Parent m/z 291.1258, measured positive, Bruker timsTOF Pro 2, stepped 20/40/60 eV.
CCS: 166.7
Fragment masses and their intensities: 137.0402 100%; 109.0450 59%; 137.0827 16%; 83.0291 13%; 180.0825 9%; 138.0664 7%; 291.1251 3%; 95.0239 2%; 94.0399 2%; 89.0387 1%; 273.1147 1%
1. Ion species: [M+H]+
2. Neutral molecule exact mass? 290.1179
3. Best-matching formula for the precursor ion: C14H16FN4O2+
4. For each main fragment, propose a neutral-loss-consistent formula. 137.0827 C6H9N4+; 137.0402 C8H6FO+; 109.0450 C7H6F+
5. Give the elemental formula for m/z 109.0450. C7H6F+
6. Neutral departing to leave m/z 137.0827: C8H7FO2
7. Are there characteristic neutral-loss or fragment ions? 109.0450 = fluorobenzyl
8. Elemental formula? C14H15FN4O2
9. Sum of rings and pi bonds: 9
10. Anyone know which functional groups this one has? amide; benzene ring; pyrazole; aryl fluoride
11. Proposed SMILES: Cc1cc(F)ccc1C(=O)NCCNC(=O)c1ccn[nH]1
